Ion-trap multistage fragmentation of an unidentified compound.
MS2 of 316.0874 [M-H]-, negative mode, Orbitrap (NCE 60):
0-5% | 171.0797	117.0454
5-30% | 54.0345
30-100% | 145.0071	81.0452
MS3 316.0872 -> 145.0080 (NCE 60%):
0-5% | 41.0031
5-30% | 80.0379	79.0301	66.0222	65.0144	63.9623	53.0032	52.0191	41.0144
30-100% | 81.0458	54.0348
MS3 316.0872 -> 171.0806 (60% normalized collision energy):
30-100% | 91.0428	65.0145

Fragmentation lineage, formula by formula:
C14H14N5O2S- -(C10H9N3)-> C4H5N2O2S-
Question: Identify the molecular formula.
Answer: C14H15N5O2S
Question: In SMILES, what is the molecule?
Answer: O=S(=O)(Nc1cc(C)nn1-c1ccccc1)c1cnn(C)c1
